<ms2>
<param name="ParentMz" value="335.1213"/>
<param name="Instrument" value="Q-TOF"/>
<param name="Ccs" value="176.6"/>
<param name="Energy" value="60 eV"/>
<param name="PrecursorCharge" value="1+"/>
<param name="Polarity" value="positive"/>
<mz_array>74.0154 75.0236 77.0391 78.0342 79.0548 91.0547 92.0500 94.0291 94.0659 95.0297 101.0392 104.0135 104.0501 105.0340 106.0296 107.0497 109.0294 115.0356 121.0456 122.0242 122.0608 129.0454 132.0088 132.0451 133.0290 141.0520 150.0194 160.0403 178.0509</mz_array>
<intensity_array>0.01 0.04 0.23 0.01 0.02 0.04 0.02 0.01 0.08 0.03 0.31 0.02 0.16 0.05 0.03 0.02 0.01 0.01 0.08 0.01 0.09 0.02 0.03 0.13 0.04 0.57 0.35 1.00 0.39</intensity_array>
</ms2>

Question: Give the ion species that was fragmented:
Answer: [M+H]+
Question: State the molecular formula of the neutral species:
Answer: C17H16F2N2O3
Question: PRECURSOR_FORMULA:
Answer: C17H17F2N2O3+
Question: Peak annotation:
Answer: 178.0509 C9H8NO3+, 150.0194 C7H4NO3+, 141.0520 C8H7F2+
Question: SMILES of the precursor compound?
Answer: Cc1cc(F)c(CNC(=O)c2coc3c2C(=O)NCCC3)c(F)c1
